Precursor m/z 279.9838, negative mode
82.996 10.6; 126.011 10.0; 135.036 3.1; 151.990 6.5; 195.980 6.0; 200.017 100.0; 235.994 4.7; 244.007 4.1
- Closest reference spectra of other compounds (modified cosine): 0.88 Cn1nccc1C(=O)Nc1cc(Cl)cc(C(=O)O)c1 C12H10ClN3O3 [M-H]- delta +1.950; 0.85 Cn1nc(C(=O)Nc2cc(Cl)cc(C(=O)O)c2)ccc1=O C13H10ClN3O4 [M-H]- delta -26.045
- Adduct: [M-H]-
- What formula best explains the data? C12H8ClNO3S
- Annotated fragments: 244.007 C12H6NO3S-, 235.994 C11H7ClNOS-, 200.017 C11H6NOS-, 195.980 C8H3ClNO3-, 151.990 C7H3ClNO-, 126.011 C6H5ClN-, 82.996 C4H3S-
- Groups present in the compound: carboxylic acid, amide, benzene ring, thiophene, aryl chloride
- Structure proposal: O=C(O)c1ccc(Cl)c(NC(=O)c2cccs2)c1
- Chemical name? 4-chloro-3-(thiophene-2-amido)benzoic acid
- Instrument: Orbitrap ID-X
- Which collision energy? NCE 30%
